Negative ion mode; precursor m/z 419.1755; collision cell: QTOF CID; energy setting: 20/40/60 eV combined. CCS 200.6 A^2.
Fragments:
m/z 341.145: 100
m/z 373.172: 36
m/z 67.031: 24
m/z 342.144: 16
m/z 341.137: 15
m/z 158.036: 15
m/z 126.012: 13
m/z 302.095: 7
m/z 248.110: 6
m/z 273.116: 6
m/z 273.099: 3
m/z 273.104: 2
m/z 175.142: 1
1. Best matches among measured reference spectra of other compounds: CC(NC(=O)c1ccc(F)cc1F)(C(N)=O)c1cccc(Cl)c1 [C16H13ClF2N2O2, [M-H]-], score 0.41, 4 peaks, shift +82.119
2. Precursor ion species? [M+HCOO]-
3. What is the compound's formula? C19H26N4O2S
4. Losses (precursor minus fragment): CH2O2 (formic acid from the adduct) to 373.172
5. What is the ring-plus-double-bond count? 9
6. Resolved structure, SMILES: COCCn1cnnc1SCC(=O)NC(C)c1ccc2c(c1)CCCC2
